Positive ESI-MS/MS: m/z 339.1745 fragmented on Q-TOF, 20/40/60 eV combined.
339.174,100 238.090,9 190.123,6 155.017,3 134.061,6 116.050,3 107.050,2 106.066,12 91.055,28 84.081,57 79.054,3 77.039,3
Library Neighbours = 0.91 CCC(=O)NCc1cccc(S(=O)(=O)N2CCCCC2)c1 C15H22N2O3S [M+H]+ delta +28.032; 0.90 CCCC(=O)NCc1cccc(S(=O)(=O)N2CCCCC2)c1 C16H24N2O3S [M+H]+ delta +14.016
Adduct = [M+H]+
Formula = C17H26N2O3S
Smiles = CC(C)CC(=O)NCc1cccc(S(=O)(=O)N2CCCCC2)c1
